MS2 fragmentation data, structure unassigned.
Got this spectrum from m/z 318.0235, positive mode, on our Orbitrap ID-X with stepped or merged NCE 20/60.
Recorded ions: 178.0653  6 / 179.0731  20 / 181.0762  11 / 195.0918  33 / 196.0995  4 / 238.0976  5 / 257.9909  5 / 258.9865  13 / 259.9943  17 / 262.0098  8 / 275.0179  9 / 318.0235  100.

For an [M+H]+ ion, the uncharged species has mass 318.0235 - 1.0073 = 317.0162 Da.
The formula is C14H12BrN3O (-0.5 ppm, RDBE 10).
So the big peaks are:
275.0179 C13H12BrN2+, loss of isocyanic acid (CHNO)
262.0098 C12H11BrN2+, loss of C2H2NO
259.9943 C12H9BrN2+, loss of C2H4NO
258.9865 C12H8BrN2+, loss of C2H5NO
195.0918 C13H11N2+, loss of CH2BrNO
181.0762 C12H9N2+, loss of C2H4BrNO
179.0731 C13H9N+, loss of CH4BrN2O
Likely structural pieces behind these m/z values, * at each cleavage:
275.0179 *CCc1cc(-c2cc(Br)cnc2N)ccc1*
262.0098 *Cc1cc(-c2cc(Br)cnc2N)ccc1*
259.9943 *Cc1cc(-c2cc(Br)cnc2N)ccc1*
258.9865 *Cc1cc(-c2cc(Br)cnc2N)ccc1*
Final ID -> Nc1ncc(Br)cc1-c1ccc2c(c1)CCNC2=O | C14H12BrN3O
